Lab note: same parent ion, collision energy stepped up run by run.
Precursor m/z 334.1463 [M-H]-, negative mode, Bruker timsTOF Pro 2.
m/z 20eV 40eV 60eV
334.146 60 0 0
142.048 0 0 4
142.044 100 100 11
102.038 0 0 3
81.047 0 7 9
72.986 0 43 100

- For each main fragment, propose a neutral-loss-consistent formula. 142.044 C5H8N3S-
- Empirical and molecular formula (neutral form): C14H21N7OS
- In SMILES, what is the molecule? CCCc1nnc(NC(=O)NCc2nnc3n2CCCCC3)s1
